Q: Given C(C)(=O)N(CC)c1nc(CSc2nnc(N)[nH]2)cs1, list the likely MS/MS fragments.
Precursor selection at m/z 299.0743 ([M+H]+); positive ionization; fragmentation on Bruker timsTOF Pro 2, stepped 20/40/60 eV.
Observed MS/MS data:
# ++ 5–30 %
100.0219 [C4H6NS+], 113.0171 [C4H5N2S+], 114.0378, 128.0169, 257.0644 [C8H13N6S2+], 299.0744 [C10H15N6OS2+]
# +++ > 30 %
141.0486 [C6H9N2S+], 183.0592 [C8H11N2OS+]
